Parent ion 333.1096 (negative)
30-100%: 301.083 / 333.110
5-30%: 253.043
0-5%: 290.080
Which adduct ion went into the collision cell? [M-H]-. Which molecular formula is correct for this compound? C17H14N6O2. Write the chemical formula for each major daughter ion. 301.083 C16H9N6O-. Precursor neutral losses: CH4O (methanol) to 301.083. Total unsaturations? 14. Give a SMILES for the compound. COc1ccc2nnc(CNC(=O)c3ccc4ncccc4c3)n2n1. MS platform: Orbitrap ID-X. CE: NCE 20.
